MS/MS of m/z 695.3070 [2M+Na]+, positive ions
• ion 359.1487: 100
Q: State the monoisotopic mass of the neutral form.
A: 336.1586
Q: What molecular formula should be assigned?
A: C19H20N4O2
Q: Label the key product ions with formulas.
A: 359.1487 C19H20N4NaO2+
Q: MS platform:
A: Bruker timsTOF Pro 2
Q: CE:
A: stepped 20/40/60 eV
Q: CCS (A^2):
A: 259.2
